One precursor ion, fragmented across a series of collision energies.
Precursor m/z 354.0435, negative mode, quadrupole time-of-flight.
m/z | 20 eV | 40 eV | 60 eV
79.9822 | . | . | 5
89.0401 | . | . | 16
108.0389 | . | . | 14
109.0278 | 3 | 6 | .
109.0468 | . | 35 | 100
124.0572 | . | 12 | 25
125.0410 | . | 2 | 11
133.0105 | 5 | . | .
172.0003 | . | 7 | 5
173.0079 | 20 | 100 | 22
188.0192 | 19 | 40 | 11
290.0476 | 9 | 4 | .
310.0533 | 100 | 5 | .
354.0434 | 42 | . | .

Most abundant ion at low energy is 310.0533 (C12H12F4NO2S-); at high energy it is 109.0468 (C4H7F2O-).
ADDUCT: [M-H]-
FRAGMENTS: 310.0533 C12H12F4NO2S-; 188.0192 C7H7FNO2S-; 173.0079 C7H6FO2S-; 109.0468 C4H7F2O-; 108.0389 C4H6F2O-; 89.0401 C7H5-
FORMULA: C13H13F4NO4S
SMILES: Cc1cc(F)cc(S(=O)(=O)N2CC(C(=O)O)C(C(F)(F)F)C2)c1
